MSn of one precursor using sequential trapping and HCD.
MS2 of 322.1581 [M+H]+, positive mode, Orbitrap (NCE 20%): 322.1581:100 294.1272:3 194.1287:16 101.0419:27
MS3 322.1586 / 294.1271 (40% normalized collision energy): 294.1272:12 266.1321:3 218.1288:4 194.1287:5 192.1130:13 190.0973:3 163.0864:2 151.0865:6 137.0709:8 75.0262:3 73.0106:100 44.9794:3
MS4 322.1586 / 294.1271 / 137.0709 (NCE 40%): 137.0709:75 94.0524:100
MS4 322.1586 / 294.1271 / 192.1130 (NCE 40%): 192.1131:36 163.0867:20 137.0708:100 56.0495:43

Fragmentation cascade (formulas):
C16H24N3O2S+, minus C2H4 gives C14H20N3O2S+, minus C7H11NOS gives C7H9N2O+
C16H24N3O2S+, minus C2H4 gives C14H20N3O2S+, minus C4H6OS gives C10H14N3O+
Q: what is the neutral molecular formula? C16H23N3O2S
Which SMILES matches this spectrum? COc1cncc(N2CCN(C(=O)C3(SC)CCC3)CC2)c1
